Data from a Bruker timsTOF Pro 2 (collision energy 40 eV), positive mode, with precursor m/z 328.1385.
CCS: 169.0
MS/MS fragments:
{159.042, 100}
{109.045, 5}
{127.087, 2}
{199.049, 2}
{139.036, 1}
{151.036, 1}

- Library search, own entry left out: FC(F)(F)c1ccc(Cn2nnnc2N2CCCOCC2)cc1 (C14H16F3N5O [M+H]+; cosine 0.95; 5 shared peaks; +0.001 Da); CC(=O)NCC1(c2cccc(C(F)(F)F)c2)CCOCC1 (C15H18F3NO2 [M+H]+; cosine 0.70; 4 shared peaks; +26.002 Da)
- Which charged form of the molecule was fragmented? [M+H]+
- Formula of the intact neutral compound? C14H16F3N5O
- Give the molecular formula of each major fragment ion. 159.042 C8H6F3+; 109.045 C7H6F+
- Which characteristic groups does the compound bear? benzene ring; trifluoromethyl
- Identity: 4-(1-{[3-(trifluoromethyl)phenyl]methyl}-1H-1,2,3,4-tetrazol-5-yl)-1,4-oxazepane
- Connectivity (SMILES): FC(F)(F)c1cccc(Cn2nnnc2N2CCCOCC2)c1
